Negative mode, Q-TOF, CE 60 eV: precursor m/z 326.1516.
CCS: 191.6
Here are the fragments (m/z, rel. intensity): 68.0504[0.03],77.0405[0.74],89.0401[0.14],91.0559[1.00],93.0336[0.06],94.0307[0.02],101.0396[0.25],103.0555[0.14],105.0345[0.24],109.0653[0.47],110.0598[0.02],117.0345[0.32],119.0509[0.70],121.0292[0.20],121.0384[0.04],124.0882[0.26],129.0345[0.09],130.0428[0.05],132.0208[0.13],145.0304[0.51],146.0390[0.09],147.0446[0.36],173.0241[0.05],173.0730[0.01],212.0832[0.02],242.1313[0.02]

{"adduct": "[M-H]-", "neutral_mass": "327.1583", "precursor_ion": "C18H20N3O3-", "fragments": "119.0509 C8H7O-, 91.0559 C7H7-, 77.0405 C6H5-", "formula": "C18H21N3O3", "rdbe": "10", "groups": "amide, benzene ring, pyrazole", "smiles": "Cc1nn(C)c(NC(=O)C2CC2c2ccc3c(c2)OCCO3)c1C"}
